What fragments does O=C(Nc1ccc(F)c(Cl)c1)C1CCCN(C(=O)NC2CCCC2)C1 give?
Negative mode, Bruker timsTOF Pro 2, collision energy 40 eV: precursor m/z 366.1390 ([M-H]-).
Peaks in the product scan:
major (30-100%): [255.0705 144.0022]
CCS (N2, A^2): 183.6
